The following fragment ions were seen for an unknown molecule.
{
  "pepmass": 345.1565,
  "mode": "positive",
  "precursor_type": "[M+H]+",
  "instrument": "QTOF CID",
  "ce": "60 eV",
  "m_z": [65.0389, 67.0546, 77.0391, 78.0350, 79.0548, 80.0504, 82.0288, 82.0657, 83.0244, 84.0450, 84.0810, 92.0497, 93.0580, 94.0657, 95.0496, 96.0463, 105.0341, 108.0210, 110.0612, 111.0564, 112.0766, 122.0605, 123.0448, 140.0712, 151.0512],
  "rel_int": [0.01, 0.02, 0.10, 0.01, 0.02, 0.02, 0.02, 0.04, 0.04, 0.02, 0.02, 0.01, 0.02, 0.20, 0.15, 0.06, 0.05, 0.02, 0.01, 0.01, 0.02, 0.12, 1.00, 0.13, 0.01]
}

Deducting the [M+H]+ adduct from the precursor gives 345.1565 - 1.0073 = 344.1492 Da.
Tolerance 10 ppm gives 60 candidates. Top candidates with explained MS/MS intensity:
C10H20N10O2S +0.2 ppm, 100%
C14H21FN4O5 -1.1 ppm, 100%
C17H20N4O4 +2.2 ppm, 100%
C15H25N2O5P -2.6 ppm, 100%
Rather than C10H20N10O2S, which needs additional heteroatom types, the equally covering C17H20N4O4 is selected (+2.2 ppm, RDBE 10).
Top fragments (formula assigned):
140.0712 C7H10NO2+, loss of C10H11N3O2
123.0448 C7H7O2+, loss of C10H14N4O2
122.0605 C7H8NO+, loss of C10H13N3O3
96.0463 C5H6NO+, loss of C12H15N3O3
95.0496 C6H7O+, loss of C11H14N4O3
94.0657 C6H8N+, loss of C11H13N3O4
77.0391 C6H5+, loss of C11H16N4O4
Substructure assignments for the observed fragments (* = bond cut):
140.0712 *N(*)C(=O)c1occc1CC
123.0448 *C(=O)c1occc1CC
95.0496 *c1occc1CC
The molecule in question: 1-[1-(3-ethylfuran-2-carbonyl)azetidin-3-yl]-4-(3-methyl-1,2,4-oxadiazol-5-yl)pyrrolidin-2-one (C17H20N4O4), SMILES CCc1ccoc1C(=O)N1CC(N2CC(c3nc(C)no3)CC2=O)C1.
